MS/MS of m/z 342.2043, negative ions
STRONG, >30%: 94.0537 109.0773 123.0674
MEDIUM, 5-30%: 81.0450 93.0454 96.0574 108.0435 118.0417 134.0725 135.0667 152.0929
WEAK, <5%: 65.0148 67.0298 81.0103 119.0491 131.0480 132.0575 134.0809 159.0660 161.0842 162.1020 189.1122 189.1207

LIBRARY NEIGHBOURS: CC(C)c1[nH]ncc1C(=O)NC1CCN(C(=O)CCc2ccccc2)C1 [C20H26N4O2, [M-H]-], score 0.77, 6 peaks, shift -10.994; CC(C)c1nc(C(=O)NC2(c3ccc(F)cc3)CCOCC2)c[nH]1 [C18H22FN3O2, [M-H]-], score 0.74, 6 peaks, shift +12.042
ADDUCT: [M-H]-
FORMULA: C17H25N7O
RDBE: 9
NAME: N-({1-[6-(methylamino)pyrimidin-4-yl]pyrrolidin-2-yl}methyl)-5-(propan-2-yl)-1H-pyrazole-3-carboxamide
SMILES: CNc1cc(N2CCCC2CNC(=O)c2cc(C(C)C)[nH]n2)ncn1
INSTRUMENT: Bruker timsTOF Pro 2
COLLISION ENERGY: 60 eV
CCS: 201.6
